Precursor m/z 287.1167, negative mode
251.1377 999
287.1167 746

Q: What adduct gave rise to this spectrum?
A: [M+Cl]-
Q: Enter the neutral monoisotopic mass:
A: 252.1474
Q: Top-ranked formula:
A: C13H20N2O3
Q: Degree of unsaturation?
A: 5
Q: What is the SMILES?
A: o1nc(C)c(C(=O)NCC2(CO)CCCC2)c1C
Q: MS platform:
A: Orbitrap ID-X
Q: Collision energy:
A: 20% (normalized)
